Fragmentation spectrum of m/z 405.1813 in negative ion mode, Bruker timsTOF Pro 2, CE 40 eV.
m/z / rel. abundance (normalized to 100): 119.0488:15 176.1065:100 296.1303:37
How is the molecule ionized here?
[M-H]-
Formula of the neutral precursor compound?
C24H26N2O4
Fragment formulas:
296.1303 C18H18NO3-; 176.1065 C11H14NO-; 119.0488 C8H7O-
Please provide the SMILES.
Cc1noc(C)c1COc1ccccc1C(=O)N1CCC(c2ccc(O)cc2)CC1
